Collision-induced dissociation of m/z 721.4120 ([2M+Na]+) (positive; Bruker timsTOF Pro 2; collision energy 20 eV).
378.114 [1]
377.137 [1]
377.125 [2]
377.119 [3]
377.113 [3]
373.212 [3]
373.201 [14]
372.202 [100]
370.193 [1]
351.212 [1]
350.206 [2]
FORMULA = C17H27N5O3
